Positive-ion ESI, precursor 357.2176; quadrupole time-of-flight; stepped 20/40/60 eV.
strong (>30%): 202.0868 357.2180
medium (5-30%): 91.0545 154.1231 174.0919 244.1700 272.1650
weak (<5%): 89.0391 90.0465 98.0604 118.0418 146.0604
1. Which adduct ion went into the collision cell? [M+H]+
2. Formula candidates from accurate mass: C21H28N2O3 (+0.9 ppm), C19H30F2N2S (+1.5 ppm), C15H30F2N2O5 (-5.5 ppm); 41 CHNOPSFCl formulas within 10 ppm
3. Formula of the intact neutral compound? C21H28N2O3
4. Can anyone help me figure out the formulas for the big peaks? 272.1650 C17H22NO2+, 202.0868 C12H12NO2+, 91.0545 C7H7+
5. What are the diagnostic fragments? 91.0545 = benzyl/tropylium
6. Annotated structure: CC1N(C(=O)c2ccc(CN3CCCC3=O)cc2)CCC12CCOCC2
